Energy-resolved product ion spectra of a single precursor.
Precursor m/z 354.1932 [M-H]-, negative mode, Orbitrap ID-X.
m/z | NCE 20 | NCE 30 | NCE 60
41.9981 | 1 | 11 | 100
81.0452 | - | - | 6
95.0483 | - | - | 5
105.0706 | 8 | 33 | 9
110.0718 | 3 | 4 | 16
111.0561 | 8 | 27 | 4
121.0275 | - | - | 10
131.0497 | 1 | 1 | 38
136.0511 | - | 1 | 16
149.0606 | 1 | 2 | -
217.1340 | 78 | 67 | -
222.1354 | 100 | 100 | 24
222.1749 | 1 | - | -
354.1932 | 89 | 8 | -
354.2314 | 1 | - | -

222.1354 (C10H16N5O-) dominates at low energy and 41.9981 (CNO-) at high energy.
1. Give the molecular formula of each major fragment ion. 222.1354 C10H16N5O-; 217.1340 C13H17N2O-; 136.0511 C6H6N3O-; 131.0497 C9H7O-; 121.0275 C5H3N3O-; 111.0561 C5H7N2O-; 110.0718 C5H8N3-; 105.0706 C8H9-
2. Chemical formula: C19H25N5O2
3. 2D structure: Cc1ccc(CC(=O)N2CCN(C(=O)Nc3cc(C)nn3C)CC2)cc1
